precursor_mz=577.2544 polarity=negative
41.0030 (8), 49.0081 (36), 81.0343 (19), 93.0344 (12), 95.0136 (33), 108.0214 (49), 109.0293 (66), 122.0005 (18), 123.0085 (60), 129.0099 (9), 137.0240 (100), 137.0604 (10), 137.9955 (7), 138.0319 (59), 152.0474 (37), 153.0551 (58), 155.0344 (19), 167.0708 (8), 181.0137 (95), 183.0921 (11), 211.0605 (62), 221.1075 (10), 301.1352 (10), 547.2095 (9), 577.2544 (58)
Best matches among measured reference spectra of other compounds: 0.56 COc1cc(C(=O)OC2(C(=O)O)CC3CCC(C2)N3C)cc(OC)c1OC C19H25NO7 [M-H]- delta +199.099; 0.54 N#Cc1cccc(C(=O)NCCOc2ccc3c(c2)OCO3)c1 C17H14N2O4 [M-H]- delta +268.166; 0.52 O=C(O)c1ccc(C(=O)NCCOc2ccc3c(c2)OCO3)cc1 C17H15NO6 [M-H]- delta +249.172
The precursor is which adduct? [M-H]-
Exact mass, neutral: 578.2628
What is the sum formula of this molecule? C32H38N2O8
Major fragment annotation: 211.0605 C10H11O5-, 153.0551 C8H9O3-, 152.0474 C8H8O3-, 138.0319 C7H6O3-, 109.0293 C6H5O2-, 108.0214 C6H4O2-, 95.0136 C5H3O2-, 49.0081 C4H-
What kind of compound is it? Alkaloids and derivatives / Yohimbine alkaloids
Natural-product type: Alkaloids / Tryptophan alkaloids / Yohimbine-like alkaloids
Compound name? Deserpidine
SMILES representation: COC(=O)C1C2CC3c4[nH]c5ccccc5c4CCN3CC2CC(OC(=O)c2cc(OC)c(OC)c(OC)c2)C1OC
Most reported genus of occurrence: Rauvolfia
Instrument: Orbitrap ID-X, MSn scans merged into one pseudo-MS2
Energy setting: NCE 20/40/45/60 merged
